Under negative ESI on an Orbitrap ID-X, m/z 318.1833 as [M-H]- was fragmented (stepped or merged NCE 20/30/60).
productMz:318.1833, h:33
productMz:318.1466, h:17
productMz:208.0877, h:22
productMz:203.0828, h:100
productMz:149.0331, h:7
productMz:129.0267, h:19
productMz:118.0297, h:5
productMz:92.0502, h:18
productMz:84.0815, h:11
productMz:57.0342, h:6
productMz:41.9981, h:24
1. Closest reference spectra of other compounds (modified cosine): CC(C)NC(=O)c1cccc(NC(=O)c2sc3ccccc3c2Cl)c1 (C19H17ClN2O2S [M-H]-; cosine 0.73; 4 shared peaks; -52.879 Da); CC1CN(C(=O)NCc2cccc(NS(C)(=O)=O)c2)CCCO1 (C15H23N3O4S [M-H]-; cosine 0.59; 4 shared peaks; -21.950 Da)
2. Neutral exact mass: 319.1896
3. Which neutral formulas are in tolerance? C14H26FN3O4 (-0.5 ppm), C16H30ClNO3 (-2.6 ppm), C17H25N3O3 (+3.1 ppm), C15H27F2N3S (+3.8 ppm), C15H22FN7 (-4.7 ppm); 7 CHNOPSFCl formulas within 5 ppm
4. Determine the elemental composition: C17H25N3O3
5. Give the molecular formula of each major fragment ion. 203.0828 C11H11N2O2-, 118.0297 C7H4NO-, 92.0502 C6H6N-, 84.0815 C5H10N-, 57.0342 C3H5O-, 41.9981 CNO-
6. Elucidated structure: CCCNC(=O)c1cccc(NC(=O)N2CCOCC(C)C2)c1
